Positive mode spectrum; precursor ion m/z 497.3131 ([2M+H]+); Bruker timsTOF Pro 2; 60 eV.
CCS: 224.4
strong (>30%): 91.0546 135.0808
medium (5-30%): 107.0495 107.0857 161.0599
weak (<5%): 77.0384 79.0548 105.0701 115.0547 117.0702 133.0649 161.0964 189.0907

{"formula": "C14H20N2O2", "rdbe": "6", "smiles": "c1ccc(CN(C)C(=O)C2CNC2)c(OCC)c1"}
